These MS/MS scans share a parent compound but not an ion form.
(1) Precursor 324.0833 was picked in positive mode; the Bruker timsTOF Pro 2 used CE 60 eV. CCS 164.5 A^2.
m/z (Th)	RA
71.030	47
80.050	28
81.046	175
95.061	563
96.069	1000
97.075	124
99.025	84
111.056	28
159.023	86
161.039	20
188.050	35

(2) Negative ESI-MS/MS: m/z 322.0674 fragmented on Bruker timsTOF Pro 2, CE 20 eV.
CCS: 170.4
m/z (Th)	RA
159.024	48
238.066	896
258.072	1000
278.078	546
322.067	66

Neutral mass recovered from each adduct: 323.0760 from 324.0833 as [M+H]+; 323.0747 from 322.0674 as [M-H]-.
FORMULA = C11H15F2N3O4S
FRAGMENTS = from the [M+H]+ precursor, 96.069 C5H8N2+, 71.030 C4H4F+
SMILES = FC1(F)CCN(S(=O)(=O)c2cn(C)nc2C)CC1C(=O)O
